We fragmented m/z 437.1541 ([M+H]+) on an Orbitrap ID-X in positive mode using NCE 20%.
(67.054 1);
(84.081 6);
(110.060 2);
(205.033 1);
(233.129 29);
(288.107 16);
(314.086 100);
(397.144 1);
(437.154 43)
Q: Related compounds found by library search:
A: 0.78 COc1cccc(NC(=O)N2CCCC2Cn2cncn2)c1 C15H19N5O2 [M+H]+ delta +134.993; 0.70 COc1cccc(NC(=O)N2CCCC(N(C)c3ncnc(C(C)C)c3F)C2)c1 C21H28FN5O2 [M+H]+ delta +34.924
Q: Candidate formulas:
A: C15H33ClN2O6S2 (-0.1 ppm), C19H19F3N6O3 (-0.6 ppm), C20H23F2N4O3P (-1.7 ppm), C10H27ClFN10O2PS (+4.3 ppm), C24H25ClN4S (-4.6 ppm); 118 CHNOPSFCl formulas within 5 ppm
Q: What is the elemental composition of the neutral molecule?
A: C19H19F3N6O3
Q: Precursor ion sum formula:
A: C19H20F3N6O3+
Q: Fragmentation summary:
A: 314.086 C12H11F3N5O2+; 288.107 C11H13F3N5O+; 233.129 C13H17N2O2+
Q: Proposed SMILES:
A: COc1ccccc1NC(=O)N1CCC(COc2ccc3nnc(C(F)(F)F)n3n2)C1
